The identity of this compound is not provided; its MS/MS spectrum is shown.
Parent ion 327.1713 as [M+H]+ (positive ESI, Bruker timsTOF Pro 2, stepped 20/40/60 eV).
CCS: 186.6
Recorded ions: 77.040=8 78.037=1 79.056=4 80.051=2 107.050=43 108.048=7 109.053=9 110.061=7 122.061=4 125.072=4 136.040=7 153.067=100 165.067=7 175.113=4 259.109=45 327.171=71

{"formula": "C19H22N2O3", "name": "N-{[2-(cyclopentyloxy)phenyl]methyl}-1-methyl-2-oxo-1,2-dihydropyridine-4-carboxamide", "smiles": "Cn1ccc(C(=O)NCc2ccccc2OC2CCCC2)cc1=O"}
